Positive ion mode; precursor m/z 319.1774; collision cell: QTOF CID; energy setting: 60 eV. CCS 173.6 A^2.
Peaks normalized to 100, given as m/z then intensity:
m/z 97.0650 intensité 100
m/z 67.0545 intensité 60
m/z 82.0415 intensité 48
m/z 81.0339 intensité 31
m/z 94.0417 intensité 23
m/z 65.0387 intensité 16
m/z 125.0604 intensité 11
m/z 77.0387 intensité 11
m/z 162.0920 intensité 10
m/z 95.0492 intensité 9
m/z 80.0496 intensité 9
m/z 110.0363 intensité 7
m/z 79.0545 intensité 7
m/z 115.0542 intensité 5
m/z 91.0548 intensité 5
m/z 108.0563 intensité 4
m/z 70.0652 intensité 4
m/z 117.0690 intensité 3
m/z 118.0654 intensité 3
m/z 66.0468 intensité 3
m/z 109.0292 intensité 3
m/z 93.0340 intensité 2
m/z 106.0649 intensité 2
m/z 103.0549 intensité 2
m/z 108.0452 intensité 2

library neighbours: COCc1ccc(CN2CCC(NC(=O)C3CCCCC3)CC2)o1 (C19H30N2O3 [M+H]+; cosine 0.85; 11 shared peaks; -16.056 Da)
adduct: [M+H]+
candidate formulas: C16H22N4O3 (+2.9 ppm), C16H22F4N2 (-5.6 ppm), C11H22F4N4O2 (+7.0 ppm), C15H26O7 (+7.1 ppm); 24 CHNOPSFCl formulas within 10 ppm
formula: C16H22N4O3
smiles: c1cc(CN2CCC(n3ccc(NC(C)=O)n3)C2)oc1COC
